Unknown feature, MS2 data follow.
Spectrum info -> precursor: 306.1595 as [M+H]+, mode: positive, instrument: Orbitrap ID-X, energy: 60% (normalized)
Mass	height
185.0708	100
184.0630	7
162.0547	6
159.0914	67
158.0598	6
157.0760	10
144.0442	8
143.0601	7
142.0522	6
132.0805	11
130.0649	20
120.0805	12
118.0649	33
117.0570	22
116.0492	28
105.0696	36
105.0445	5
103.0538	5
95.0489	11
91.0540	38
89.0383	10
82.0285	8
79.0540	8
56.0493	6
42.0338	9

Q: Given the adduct [M+H]+, what is the neutral mass? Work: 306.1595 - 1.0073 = 305.1522 Da.
9 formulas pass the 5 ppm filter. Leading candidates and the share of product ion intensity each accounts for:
C9H17F2N9O -0.6 ppm, 86%
C19H19N3O -1.9 ppm, 99%
C14H19F4N3 +2.3 ppm, 41%
C11H21ClFN7 -2.9 ppm, 54%
C12H16FN9 +3.1 ppm, 70%
The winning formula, C19H19N3O, shows a -1.9 ppm deviation and RDBE 12.
Fragment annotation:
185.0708 C11H9N2O+, loss of C8H11N
159.0914 C10H11N2+, loss of C9H9NO
118.0649 C8H8N+, loss of C11H12N2O
105.0696 C8H9+, loss of C11H11N3O
91.0540 C7H7+, loss of C12H13N3O
What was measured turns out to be Cc1ccc(C)c(NC(=O)c2cc(C)nn2-c2ccccc2)c1, i.e. C19H19N3O.
Isomers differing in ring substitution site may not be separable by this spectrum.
